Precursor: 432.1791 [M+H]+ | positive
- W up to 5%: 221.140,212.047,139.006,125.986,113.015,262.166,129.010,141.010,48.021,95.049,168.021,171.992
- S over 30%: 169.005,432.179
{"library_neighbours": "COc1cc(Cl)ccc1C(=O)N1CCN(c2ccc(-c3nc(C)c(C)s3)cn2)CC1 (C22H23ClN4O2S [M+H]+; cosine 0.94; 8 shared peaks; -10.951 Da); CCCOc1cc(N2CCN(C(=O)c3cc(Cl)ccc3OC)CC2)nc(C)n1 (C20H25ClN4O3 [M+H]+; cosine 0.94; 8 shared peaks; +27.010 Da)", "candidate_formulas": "C20H34NO3PS2 (+0.1 ppm), C15H27F2N3O9 (+0.7 ppm), C19H30FN3O3S2 (+1.3 ppm), C21H26ClN5O3 (-1.4 ppm), C14H32Cl2N7O2P (-3.2 ppm); 72 CHNOPSFCl formulas within 5 ppm", "formula": "C21H26ClN5O3", "fragments": "221.140 C11H17N4O+; 212.047 C10H11ClNO2+; 169.005 C8H6ClO2+", "smiles": "COc1ccc(Cl)cc1C(=O)N1CCN(c2nc(C)cc(N3CCOCC3)n2)CC1", "name": "4-{2-[4-(5-chloro-2-methoxybenzoyl)piperazin-1-yl]-6-methylpyrimidin-4-yl}morpholine", "instrument": "Orbitrap ID-X", "collision_energy": "merged NCE 20/45/60"}
